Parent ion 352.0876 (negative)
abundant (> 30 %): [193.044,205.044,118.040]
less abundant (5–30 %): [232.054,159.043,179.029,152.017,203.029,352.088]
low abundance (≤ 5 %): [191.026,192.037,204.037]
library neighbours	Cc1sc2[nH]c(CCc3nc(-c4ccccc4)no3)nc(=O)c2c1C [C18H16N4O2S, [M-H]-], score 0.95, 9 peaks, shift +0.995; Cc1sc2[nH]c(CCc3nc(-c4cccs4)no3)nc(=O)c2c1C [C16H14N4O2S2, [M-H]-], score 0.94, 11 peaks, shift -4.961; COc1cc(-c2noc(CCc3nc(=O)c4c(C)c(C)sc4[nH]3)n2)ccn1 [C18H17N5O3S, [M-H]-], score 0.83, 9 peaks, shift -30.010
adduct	[M-H]-
neutral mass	353.0946
candidate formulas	C15H9F2N9 (-0.1 ppm), C17H15N5O2S (+0.7 ppm), C10H17F5N3O3P (+6.0 ppm), C12H23Cl2F2NO4 (-6.6 ppm), C14H19N5O2S2 (-8.9 ppm); 99 CHNOPSFCl formulas within 10 ppm
formula	C17H15N5O2S
rdbe	13
smiles	Cc1sc2[nH]c(CCc3nc(-c4ccccn4)no3)nc(=O)c2c1C
instrument	Bruker timsTOF Pro 2
collision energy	40 eV
ccs	191.9
